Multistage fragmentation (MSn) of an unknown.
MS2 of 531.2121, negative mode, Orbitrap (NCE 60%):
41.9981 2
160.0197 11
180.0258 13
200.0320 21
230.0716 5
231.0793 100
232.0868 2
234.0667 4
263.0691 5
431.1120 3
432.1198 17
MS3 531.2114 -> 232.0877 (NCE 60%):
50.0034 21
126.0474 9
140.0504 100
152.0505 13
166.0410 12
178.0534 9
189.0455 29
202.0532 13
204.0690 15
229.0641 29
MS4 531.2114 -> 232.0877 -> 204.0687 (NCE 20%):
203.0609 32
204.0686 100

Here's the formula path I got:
C29H26F3N6O- -(C14H16F3N3O)-> C15H10N3- -(CH2N)-> C14H8N2-
adduct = [M-H]-
formula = C29H27F3N6O
class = Benzenoids > Benzene and substituted derivatives > Anilides
name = Ponatinib
smiles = c1ccc2ncc(C#Cc3cc(C(=O)Nc4ccc(CN5CCN(C)CC5)c(C(F)(F)F)c4)ccc3C)n2n1
